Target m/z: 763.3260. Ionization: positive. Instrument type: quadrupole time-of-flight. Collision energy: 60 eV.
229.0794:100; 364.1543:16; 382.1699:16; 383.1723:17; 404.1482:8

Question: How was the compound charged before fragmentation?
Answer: [2M+H]+
Question: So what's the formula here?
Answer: C20H20FN5O2
